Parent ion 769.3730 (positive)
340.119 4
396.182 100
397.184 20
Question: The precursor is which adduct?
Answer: [2M+Na]+
Question: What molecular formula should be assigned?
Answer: C19H24FN5O2
Question: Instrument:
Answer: Bruker timsTOF Pro 2
Question: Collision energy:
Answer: 60 eV
Question: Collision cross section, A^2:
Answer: 276.8
